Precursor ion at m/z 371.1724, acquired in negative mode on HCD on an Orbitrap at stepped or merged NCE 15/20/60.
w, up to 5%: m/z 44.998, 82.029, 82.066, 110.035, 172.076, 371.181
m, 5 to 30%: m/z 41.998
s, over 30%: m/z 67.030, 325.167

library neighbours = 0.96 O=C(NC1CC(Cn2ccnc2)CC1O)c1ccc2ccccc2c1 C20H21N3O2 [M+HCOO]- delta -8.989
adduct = [M+HCOO]-
neutral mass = 326.1743
candidate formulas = C18H22N4O2 (-0.2 ppm), C10H26N6O4S (+1.8 ppm), C13H23ClN8 (+2.4 ppm), C11H19FN10O (+4.5 ppm); 17 CHNOPSFCl formulas within 5 ppm
formula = C18H22N4O2
fragments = 325.167 C18H21N4O2-, 82.066 C5H8N-, 67.030 C3H3N2-, 41.998 CNO-
neutral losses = CH2O2 (formic acid from the adduct) to 325.167
diagnostic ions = 41.998 = cyanate
smiles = CC(C)n1nccc1C(=O)NC1CCC(=O)NC1c1ccccc1
